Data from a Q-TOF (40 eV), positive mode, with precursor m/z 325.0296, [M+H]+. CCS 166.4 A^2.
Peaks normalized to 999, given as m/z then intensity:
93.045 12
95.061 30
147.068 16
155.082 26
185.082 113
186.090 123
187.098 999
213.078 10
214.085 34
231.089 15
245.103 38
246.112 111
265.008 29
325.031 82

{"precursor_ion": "C12H14BrN4O2+", "fragments": "246.112 C12H14N4O2+; 187.098 C10H11N4+; 185.082 C10H9N4+", "neutral_losses": "Br (a bromine radical) to 246.112", "formula": "C12H13BrN4O2", "rdbe": "8", "groups": "ester; methoxy; aryl bromide", "smiles": "COC(=O)C1CCn2c(nnc2-c2cc(Br)c[nH]2)C1"}
